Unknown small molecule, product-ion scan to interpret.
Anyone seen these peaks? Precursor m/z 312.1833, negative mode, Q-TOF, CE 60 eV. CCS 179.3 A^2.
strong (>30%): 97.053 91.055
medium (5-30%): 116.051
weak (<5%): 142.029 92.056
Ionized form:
[M-H]-
Monoisotopic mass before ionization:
313.1903
Composition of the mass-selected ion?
C17H22N5O-
Key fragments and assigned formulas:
97.053 C3H5N4-, 91.055 C7H7-
Note: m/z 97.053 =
C3H5N4-
Neutral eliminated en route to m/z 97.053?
C14H17NO
Suggest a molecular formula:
C17H23N5O
Rings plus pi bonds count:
9
Q: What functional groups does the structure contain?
amide; benzene ring
Structural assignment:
C(C(=O)NC(C)C1CC1)n1nnnc1CCCc1ccccc1
Known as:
N-(1-cyclopropylethyl)-2-[5-(3-phenylpropyl)-1H-1,2,3,4-tetrazol-1-yl]acetamide
